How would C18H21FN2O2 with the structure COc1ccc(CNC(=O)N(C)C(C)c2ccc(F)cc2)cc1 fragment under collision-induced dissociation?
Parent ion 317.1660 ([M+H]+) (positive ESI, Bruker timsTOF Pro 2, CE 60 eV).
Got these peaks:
(123.061, 32) "C8H8F+"
(121.065, 100) "C8H9O+"
(106.041, 6) "C7H6O+"
(103.055, 69) "C8H7+"
(102.047, 2) "C8H6+"
(97.045, 2) "C6H6F+"
(91.054, 21) "C7H7+"
(78.046, 19) "C6H6+"
(77.038, 45) "C6H5+"
